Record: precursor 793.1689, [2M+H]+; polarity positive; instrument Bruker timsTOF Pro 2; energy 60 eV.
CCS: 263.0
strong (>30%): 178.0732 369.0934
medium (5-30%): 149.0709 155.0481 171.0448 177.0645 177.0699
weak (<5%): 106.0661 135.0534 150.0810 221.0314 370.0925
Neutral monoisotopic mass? 396.0791
Molecular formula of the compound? C17H17FN2O6S
Key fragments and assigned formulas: 177.0645 C9H9N2O2+, 149.0709 C8H9N2O+, 135.0534 C7H7N2O+
Resolved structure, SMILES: COc1cc(F)c(S(=O)(=O)Nc2ccc3c(c2)NC(=O)C(C)O3)cc1OC
